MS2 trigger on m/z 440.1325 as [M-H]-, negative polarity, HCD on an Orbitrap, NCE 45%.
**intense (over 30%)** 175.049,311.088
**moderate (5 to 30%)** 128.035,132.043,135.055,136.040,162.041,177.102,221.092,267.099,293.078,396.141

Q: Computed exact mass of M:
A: 441.1397
Q: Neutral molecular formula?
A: C19H19N7O6
Q: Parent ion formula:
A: C19H18N7O6-
Q: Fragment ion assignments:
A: 267.099 C12H15N2O5-, 175.049 C6H9NO5-, 132.043 C5H8O4-
Q: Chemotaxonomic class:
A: Organic acids and derivatives > Carboxylic acids and derivatives > Amino acids, peptides, and analogues
Q: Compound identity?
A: 2-((4-((2-Amino-4-Oxo-1H-Pteridin-6-Yl)Methylamino)Benzoyl)Amino)Pentanedioic Acid
Q: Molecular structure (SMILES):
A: Nc1nc(=O)c2nc(CNc3ccc(C(=O)NC(CCC(=O)O)C(=O)O)cc3)cnc2[nH]1
Q: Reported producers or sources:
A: Arabidopsis thaliana, Angelica sinensis, Phaseolus vulgaris, Homo sapiens and others
